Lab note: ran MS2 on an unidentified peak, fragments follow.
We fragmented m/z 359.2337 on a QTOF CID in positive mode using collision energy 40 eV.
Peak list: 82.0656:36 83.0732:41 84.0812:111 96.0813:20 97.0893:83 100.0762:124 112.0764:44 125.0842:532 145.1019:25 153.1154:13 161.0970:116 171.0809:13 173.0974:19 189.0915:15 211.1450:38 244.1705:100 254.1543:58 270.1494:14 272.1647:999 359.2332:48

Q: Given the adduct [M+H]+, what is the neutral mass? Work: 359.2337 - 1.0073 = 358.2264 Da.
Within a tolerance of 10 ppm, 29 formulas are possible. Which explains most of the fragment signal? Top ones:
C21H30N2O3 +2.2 ppm, 100%
C15H31N6O2P +5.1 ppm, 98%
C17H26N8O +9.7 ppm, 98%
Candidates C21H30N2O3 and C17H26N8O share identical fragment coverage; final call C21H30N2O3 (+2.2 ppm, RDBE 8).
Identify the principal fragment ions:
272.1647 C17H22NO2+, loss of morpholine (C4H9NO)
244.1705 C16H22NO+, loss of C5H9NO2
161.0970 C11H13O+, loss of C10H18N2O2
125.0842 C7H11NO+, loss of C14H20NO2
100.0762 C5H10NO+, loss of C16H21NO2; methylene-morpholinium
97.0893 C6H11N+, loss of C15H20NO3
84.0812 C5H10N+, loss of C16H21NO3
Q: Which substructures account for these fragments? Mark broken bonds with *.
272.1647 *CC1CCCN1C(=O)COc1ccc2c(c1)CCCC2
161.0970 *COc1ccc2c(c1)CCCC2
125.0842 *CC(=O)N1CCCC1C*
100.0762 *CN1CCOCC1
It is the C21H30N2O3 compound drawn as O=C(COc1ccc2c(c1)CCCC2)N1CCCC1CN1CCOCC1.
